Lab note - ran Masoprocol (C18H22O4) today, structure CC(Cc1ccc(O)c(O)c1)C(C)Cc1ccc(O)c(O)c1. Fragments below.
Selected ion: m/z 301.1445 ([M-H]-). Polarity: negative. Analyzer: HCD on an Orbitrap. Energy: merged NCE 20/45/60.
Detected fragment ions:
108.0212  7 "C6H4O2-" | 109.0291  7 "C6H5O2-" | 122.0368  47 "C7H6O2-" | 123.0447  5 "C7H7O2-" | 135.0445  2 "C8H7O2-" | 273.1487  2 "C17H21O3-" | 301.1434  100 "C18H21O4-"
